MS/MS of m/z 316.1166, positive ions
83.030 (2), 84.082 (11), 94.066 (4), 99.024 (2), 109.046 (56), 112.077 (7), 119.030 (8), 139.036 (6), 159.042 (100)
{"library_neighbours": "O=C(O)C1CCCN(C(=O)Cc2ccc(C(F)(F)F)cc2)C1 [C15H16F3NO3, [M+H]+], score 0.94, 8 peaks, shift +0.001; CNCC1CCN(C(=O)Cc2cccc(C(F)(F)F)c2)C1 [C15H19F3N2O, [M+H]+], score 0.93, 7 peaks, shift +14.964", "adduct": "[M+H]+", "formula": "C15H16F3NO3", "smiles": "O=C(O)C1CCN(C(=O)Cc2ccc(C(F)(F)F)cc2)CC1", "instrument": "Bruker timsTOF Pro 2", "collision_energy": "60 eV", "ccs": "171.6"}
